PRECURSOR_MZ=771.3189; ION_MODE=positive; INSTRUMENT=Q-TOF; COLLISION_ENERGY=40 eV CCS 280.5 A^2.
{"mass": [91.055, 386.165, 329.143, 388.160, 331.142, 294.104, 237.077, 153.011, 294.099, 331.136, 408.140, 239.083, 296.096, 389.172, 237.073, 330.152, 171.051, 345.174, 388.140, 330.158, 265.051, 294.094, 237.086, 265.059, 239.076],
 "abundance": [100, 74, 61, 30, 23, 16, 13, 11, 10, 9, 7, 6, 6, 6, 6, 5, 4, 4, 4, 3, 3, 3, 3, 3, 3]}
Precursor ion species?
[2M+H]+
Molecular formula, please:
C21H24ClN3O2
Are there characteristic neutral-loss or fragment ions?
91.055 = benzyl/tropylium
Functional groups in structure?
amide; urea; benzene ring; piperazine; aryl chloride
Translate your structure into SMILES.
C1CN(C(=O)c2cc(Cl)ccc2C)CCN1C(=O)N(C)Cc1ccccc1
